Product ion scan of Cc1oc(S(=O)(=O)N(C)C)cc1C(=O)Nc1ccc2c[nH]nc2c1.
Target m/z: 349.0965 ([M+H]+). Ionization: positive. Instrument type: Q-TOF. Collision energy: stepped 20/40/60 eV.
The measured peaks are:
LARGE: [349.0973]
MEDIUM: [82.0657,96.0812,124.0762,156.0739,169.0670,170.0637,184.0828,194.0714,197.0595,212.0820,216.0328,225.0535,239.0694,240.0766]
CCS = 189.9
